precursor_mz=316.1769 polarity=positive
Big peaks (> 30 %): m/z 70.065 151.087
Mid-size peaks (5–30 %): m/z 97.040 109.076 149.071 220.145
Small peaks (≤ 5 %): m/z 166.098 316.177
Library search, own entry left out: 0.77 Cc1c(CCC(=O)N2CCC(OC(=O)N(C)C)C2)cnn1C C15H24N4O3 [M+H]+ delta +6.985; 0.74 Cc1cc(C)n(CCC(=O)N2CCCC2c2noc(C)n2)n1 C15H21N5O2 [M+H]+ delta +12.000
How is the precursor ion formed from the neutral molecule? [M+H]+
Formula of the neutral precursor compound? C16H21N5O2
What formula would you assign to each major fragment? 151.087 C8H11N2O+, 109.076 C6H9N2+, 70.065 C4H8N+
In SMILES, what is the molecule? Cc1n[nH]c(C)c1CCC(=O)N1CCC(Oc2cccnn2)C1
Instrument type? Orbitrap ID-X
Energy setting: NCE 30
